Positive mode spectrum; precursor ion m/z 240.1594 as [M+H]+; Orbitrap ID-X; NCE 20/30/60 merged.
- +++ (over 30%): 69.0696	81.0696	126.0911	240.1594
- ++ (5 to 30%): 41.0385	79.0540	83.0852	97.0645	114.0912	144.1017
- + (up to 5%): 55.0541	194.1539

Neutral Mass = 239.1521
Formula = C13H21NO3
Groups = carboxylic acid; amide
Smiles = O=C(O)C1CCC(NC(=O)C2CCCC2)CC1
